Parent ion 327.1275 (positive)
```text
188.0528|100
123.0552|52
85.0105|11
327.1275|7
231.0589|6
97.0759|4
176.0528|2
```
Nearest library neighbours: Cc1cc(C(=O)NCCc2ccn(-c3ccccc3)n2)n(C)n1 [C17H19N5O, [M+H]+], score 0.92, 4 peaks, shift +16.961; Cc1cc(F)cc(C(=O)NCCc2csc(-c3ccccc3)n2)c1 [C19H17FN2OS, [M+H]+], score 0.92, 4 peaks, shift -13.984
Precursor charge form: [M+H]+
So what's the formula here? C17H18N4OS
Give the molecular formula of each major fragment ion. 231.0589 C12H11N2OS+, 188.0528 C11H10NS+, 123.0552 C6H7N2O+, 97.0759 C5H9N2+
Output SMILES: Cc1cc(C(=O)NCCc2csc(-c3ccccc3)n2)n(C)n1
MS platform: Orbitrap ID-X
Which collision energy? NCE 30
